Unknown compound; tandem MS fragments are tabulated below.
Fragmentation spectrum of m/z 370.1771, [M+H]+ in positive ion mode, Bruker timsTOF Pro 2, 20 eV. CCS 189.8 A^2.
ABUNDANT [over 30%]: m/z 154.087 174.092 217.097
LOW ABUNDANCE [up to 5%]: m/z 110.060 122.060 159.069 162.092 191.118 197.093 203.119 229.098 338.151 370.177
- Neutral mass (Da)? 369.1689
- PRECURSOR_FORMULA: C20H24N3O4+
- Which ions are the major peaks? 217.097 C12H13N2O2+, 191.118 C11H15N2O+, 174.092 C11H12NO+, 154.087 C8H12NO2+
- Proposed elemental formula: C20H23N3O4
- Connectivity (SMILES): COCOc1ccc(NC(=O)NCCc2c[nH]c3ccc(OC)cc23)cc1
